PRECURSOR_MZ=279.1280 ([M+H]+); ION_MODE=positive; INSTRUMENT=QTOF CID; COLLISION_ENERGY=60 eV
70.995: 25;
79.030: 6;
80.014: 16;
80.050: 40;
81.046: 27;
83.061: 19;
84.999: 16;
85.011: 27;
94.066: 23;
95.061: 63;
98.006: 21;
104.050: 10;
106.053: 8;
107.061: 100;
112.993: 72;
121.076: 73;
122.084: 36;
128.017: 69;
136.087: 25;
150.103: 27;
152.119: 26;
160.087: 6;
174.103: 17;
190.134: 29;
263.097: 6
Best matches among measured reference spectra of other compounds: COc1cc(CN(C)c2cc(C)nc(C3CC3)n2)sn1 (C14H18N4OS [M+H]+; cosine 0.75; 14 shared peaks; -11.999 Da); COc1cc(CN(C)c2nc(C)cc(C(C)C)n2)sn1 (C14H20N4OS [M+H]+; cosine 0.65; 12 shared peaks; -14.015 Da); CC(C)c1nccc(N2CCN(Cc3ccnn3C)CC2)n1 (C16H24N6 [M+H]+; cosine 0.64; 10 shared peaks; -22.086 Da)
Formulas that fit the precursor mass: C13H18N4OS (+2.1 ppm), C10H16F2N4O3 (+6.0 ppm), C10H22N4OS2 (-10.0 ppm); 21 CHNOPSFCl formulas within 10 ppm
Elemental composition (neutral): C13H18N4OS
Deduce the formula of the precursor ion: C13H19N4OS+
What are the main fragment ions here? 128.017 C5H6NOS+; 122.084 C7H10N2+; 121.076 C7H9N2+; 107.061 C6H7N2+; 81.046 C4H5N2+
What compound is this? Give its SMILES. COc1cc(CN(C)c2ccnc(C(C)C)n2)sn1
